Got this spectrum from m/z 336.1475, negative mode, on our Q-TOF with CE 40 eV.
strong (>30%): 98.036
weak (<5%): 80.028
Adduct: [M-H]-
Formula: C18H19N5O2
Rdbe: 12
Smiles: O=C(Cn1cnnn1)NCCc1ccc(OCc2ccccc2)cc1
